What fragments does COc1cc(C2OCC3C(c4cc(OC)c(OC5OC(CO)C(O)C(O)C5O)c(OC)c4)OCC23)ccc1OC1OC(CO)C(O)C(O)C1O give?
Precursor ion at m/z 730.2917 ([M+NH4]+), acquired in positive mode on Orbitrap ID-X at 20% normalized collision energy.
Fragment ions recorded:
265.107 <100>; 235.096 <79>; 205.086 <50>; 371.148 <43>; 175.075 <20>; 353.137 <9>; 137.059 <8>; 217.086 <6>
